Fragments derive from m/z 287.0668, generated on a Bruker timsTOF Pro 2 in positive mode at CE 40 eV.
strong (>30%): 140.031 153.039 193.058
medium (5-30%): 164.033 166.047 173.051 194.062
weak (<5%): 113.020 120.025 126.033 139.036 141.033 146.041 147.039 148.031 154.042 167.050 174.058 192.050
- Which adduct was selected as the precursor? [M+H]+
- What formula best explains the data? C12H12F2N2O2S
- Which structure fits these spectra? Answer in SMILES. c1(F)cccc(F)c1-n1ccc(CS(=O)(=O)CC)n1
